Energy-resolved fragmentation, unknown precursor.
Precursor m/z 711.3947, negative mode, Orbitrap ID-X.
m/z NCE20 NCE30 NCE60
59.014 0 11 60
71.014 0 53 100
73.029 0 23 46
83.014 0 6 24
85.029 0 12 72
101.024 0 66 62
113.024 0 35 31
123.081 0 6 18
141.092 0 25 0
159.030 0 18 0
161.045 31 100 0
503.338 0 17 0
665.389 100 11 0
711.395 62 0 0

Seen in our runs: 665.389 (C36H57O11-) tops the low-energy scan, 71.014 (C3H3O2-) tops the high-energy scan.
Which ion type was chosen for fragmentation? [M+HCOO]-. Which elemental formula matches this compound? C36H58O11. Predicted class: Lipids and lipid-like molecules > Steroids and steroid derivatives > Steroidal glycosides. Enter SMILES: CC(C)=CCC(O)C(C)(O)C1C(O)CC2(C)C3CC=C4C(CC(O)C(OC5OC(CO)C(O)C(O)C5O)C4(C)C)C3(C)C(=O)CC12C.
